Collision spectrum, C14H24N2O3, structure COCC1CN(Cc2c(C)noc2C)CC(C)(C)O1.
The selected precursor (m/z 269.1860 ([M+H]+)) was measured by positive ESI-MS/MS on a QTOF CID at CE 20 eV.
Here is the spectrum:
68.0507  3% / 110.0607  100% / 158.1181  8% / 160.1340  51% / 269.1871  31%
Collision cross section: 164.5
